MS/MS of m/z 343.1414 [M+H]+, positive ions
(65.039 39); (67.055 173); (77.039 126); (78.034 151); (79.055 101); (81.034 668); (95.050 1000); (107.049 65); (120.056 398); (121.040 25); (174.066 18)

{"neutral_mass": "342.1328", "formula": "C17H18N4O4", "fragments": "120.056 C6H6N3+; 107.049 C7H7O+; 95.050 C6H7O+; 81.034 C5H5O+; 79.055 C6H7+; 78.034 C5H4N+; 77.039 C6H5+; 67.055 C5H7+", "groups": "amide, alcohol, pyridine, furan", "smiles": "O=C(CCc1nc(-c2ccccn2)no1)NC(CCO)c1ccco1", "name": "N-[1-(furan-2-yl)-3-hydroxypropyl]-3-[3-(pyridin-2-yl)-1,2,4-oxadiazol-5-yl]propanamide", "instrument": "Bruker timsTOF Pro 2", "collision_energy": "60 eV", "ccs": "177.2"}
